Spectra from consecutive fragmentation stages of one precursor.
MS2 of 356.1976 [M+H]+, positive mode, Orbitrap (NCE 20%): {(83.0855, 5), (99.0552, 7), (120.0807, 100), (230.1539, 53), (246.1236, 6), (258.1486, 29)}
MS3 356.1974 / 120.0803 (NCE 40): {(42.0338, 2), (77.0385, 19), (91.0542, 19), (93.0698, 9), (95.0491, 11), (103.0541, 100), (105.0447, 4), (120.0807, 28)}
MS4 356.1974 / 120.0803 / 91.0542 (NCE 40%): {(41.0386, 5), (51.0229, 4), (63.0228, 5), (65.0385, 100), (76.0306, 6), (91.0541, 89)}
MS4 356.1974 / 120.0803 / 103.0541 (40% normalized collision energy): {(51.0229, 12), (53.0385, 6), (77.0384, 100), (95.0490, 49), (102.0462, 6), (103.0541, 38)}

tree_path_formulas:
C20H26N3O3+, minus C12H16N2O3 gives C8H10N+, minus CH3N gives C7H7+
C20H26N3O3+, minus C12H16N2O3 gives C8H10N+, minus H3N gives C8H7+
{"formula": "C20H25N3O3", "smiles": "Cc1cc(NC(=O)C(Cc2ccccc2)NC(=O)C2CCCCC2)no1"}
